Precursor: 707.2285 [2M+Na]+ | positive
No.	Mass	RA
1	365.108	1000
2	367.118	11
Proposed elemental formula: C16H17F3N2O3
MS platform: Bruker timsTOF Pro 2
Which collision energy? stepped 20/40/60 eV
CCS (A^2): 247.8
